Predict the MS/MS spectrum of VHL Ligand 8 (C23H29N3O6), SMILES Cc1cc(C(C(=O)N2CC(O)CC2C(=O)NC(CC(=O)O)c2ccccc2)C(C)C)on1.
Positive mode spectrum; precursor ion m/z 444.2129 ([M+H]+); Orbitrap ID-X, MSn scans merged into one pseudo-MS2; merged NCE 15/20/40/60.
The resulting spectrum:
{279.134, 26} C14H19N2O4+
{278.150, 3} C14H20N3O3+
{251.139, 19} C13H19N2O3+
{166.086, 2} C9H12NO2+
{138.091, 10} C8H12NO+
{131.049, 3} C9H7O+
{107.049, 2} C7H7O+
{103.054, 4} C8H7+
{96.044, 2} C5H6NO+
{95.049, 2} C6H7O+
{86.060, 100} C4H8NO+
{82.029, 37} C4H4NO+
{77.039, 2} C6H5+
{68.049, 22} C4H6N+
{58.065, 6} C3H8N+
